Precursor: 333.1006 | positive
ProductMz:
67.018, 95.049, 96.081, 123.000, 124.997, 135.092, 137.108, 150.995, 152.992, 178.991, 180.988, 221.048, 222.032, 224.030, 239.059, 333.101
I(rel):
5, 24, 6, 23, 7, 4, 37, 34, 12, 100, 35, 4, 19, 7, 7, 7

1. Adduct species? [M+H]+
2. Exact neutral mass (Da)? 332.0928
3. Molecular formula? C17H17ClN2O3
4. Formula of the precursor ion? C17H18ClN2O3+
5. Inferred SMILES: O=C1CC2(CCC2)N(C(=O)c2ccc(Cl)c3occc23)CCN1
6. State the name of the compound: 5-(7-chloro-1-benzofuran-4-carbonyl)-5,8-diazaspiro[3.6]decan-9-one
7. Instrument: Bruker timsTOF Pro 2
8. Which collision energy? 20/40/60 eV combined
9. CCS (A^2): 173.1
